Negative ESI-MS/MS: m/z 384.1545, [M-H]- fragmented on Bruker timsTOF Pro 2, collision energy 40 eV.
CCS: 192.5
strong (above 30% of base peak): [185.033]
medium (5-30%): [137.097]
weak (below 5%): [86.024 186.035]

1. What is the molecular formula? C18H22F3N3O3
2. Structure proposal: C(=O)(NC(CO)C(O)C1CCCCC1)c1c(C(F)(F)F)nc2ccccn12
